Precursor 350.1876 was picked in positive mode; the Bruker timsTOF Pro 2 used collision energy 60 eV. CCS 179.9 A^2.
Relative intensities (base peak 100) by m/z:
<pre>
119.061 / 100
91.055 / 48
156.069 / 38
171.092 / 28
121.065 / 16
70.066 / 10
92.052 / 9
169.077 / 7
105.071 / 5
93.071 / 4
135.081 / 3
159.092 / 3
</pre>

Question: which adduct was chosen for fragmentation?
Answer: [M+H]+
Question: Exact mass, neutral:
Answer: 349.1790
Question: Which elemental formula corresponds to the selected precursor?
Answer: C21H24N3O2+
Question: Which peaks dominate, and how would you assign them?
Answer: 171.092 C11H11N2+; 156.069 C10H8N2+; 121.065 C8H9O+; 119.061 C7H7N2+; 91.055 C7H7+
Question: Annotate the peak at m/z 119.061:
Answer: C7H7N2+
Question: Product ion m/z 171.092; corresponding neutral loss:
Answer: C10H13NO2
Question: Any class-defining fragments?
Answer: 91.055 = benzyl/tropylium, 70.066 = pyrrolinium (proline/pyrrolidine immonium)
Question: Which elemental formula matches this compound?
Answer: C21H23N3O2
Question: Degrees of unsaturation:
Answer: 12
Question: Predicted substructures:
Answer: amide; methoxy; benzene ring; pyrrolidine; imidazole
Question: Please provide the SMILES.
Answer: COc1ccccc1CCC(=O)N1CCCC1c1nc2ccccc2[nH]1
